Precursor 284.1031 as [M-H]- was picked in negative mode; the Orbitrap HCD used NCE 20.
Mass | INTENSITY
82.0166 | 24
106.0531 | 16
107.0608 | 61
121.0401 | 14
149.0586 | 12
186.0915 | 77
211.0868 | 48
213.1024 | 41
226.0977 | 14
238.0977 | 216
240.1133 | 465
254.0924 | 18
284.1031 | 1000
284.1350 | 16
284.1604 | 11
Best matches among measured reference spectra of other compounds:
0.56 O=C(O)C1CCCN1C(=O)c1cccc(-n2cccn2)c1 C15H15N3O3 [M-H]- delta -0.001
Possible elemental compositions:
C11H19F3NO2P (-0.6 ppm), C10H24ClN3S2 (+1.3 ppm), C8H12FN9O2 (+2.0 ppm), C13H17F2N3S (-2.6 ppm), C15H15N3O3 (-3.4 ppm); 14 CHNOPSFCl formulas within 5 ppm
Predicted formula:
C15H15N3O3
Which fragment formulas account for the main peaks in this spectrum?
240.1133 C14H14N3O-, 238.0977 C14H12N3O-, 211.0868 C13H11N2O-
Groups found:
carboxylic acid, amide, benzene ring
Canonical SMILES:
O=C(O)CCN(Cc1ccccc1)C(=O)c1ccnnc1
